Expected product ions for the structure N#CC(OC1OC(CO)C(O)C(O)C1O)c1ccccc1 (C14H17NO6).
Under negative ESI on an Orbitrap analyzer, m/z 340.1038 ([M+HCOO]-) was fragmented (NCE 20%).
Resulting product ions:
mz,intensity,formula
188.056,7,C7H10NO5-
161.046,69,C6H9O5-
159.030,4,C6H7O5-
143.035,2,C6H7O4-
113.025,5,C5H5O3-
101.024,8,C4H5O3-
71.014,7,C3H3O2-
44.998,100,CHO2-
